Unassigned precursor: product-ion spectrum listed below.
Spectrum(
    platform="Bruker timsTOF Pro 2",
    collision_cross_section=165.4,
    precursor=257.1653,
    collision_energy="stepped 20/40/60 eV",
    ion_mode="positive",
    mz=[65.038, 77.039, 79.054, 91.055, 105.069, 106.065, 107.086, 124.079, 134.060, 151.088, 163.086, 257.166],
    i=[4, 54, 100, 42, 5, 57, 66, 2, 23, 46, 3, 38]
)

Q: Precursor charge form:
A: [M+H-NH3]+
Q: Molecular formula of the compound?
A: C16H23N3O
Q: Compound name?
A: N-{1-aminospiro[2.5]octan-6-yl}-4,5-dimethylpyridine-2-carboxamide
Q: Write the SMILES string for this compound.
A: Cc1cnc(C(=O)NC2CCC3(CC2)CC3N)cc1C
